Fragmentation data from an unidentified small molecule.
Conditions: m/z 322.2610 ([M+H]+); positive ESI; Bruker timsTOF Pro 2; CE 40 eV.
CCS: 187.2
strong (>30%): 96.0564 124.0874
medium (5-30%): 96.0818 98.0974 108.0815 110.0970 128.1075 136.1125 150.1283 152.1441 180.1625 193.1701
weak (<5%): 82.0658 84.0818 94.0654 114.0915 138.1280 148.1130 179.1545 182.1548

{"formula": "C17H31N5O", "smiles": "CCn1nnc(C)c1CN1CCC(O)(CN2CCCCC2)CC1"}
